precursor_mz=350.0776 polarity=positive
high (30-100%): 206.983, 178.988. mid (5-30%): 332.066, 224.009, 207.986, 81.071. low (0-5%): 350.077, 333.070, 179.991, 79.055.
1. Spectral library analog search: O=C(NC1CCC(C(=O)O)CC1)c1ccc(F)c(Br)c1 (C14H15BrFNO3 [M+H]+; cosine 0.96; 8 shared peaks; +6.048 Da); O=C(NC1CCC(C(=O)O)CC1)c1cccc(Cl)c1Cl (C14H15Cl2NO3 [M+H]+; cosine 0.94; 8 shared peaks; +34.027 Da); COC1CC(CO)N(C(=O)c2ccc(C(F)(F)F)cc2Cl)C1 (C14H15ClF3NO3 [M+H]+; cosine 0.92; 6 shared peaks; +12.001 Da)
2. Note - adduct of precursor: [M+H]+
3. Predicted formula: C15H15ClF3NO3
4. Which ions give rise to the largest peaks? 332.066 C15H14ClF3NO2+, 178.988 C7H3ClF3+, 81.071 C6H9+
5. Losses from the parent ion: H2O (water) to 332.066
6. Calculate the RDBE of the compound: 7
7. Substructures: carboxylic acid; amide; benzene ring; trifluoromethyl; aryl chloride
8. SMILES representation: O=C(NC1CCC(C(=O)O)CC1)c1cc(Cl)cc(C(F)(F)F)c1
9. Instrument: Bruker timsTOF Pro 2
10. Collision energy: 20/40/60 eV combined
11. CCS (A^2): 178.8
